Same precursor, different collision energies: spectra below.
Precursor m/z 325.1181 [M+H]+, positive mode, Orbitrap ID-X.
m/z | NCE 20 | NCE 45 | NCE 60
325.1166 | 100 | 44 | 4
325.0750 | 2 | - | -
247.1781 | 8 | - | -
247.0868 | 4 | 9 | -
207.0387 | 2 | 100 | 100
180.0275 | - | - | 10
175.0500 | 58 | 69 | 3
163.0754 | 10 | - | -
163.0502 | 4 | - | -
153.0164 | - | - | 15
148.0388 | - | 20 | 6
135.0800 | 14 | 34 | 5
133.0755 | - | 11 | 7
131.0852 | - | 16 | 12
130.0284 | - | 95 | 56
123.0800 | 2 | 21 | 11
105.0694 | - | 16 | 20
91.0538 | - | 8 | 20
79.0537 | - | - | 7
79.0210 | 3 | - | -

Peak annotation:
175.0500 C9H7N2O2+, 163.0754 C10H11O2+, 148.0388 C8H6NO2+, 135.0800 C9H11O+, 133.0755 C8H9N2+, 130.0284 C8H4NO+, 123.0800 C8H11O+, 105.0694 C8H9+
Candidate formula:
C18H16N2O4
Known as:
2-(3,5-dimethylphenoxy)-N-(1,3-dioxo-1,3-dihydro-2H-isoindol-2-yl)acetamide
Which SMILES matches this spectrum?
Cc1cc(C)cc(OCC(=O)NN2C(=O)c3ccccc3C2=O)c1
